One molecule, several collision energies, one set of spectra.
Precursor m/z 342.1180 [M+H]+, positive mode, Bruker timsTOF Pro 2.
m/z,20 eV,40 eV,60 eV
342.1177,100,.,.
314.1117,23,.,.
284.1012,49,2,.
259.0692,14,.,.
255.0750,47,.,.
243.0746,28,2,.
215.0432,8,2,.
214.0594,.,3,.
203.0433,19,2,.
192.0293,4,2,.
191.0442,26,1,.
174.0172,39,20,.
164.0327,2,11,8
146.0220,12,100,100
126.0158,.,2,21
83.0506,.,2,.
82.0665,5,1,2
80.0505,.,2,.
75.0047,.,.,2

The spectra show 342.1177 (C14H15F3N5O2+) as the strongest signal at low energy, with 146.0220 (C6H3F3N+) taking its place at high energy.
Top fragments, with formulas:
259.0692 C11H10F3N2O2+, 255.0750 C12H10F3N2O+, 243.0746 C11H10F3N2O+, 203.0433 C8H6F3N2O+, 191.0442 C7H6F3N2O+, 174.0172 C7H3F3NO+, 146.0220 C6H3F3N+
Write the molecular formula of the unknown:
C14H14F3N5O2
Canonical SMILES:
FC(F)(F)c1ccc(C(=O)N2CCC(O)(Cn3ccnn3)C2)nc1
